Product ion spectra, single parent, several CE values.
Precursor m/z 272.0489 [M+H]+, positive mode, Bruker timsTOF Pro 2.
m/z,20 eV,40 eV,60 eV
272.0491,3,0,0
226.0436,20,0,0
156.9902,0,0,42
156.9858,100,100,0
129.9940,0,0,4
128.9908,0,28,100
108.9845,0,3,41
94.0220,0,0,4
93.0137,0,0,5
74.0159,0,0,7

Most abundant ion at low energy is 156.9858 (C7H3ClFO+); at high energy it is 128.9908 (C6H3ClF+).
{"fragments": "226.0436 C11H10ClFNO+, 156.9858 C7H3ClFO+, 128.9908 C6H3ClF+, 108.9845 C6H2Cl+", "formula": "C12H11ClFNO3", "smiles": "O=C(O)C1CCCN1C(=O)c1ccc(F)cc1Cl"}
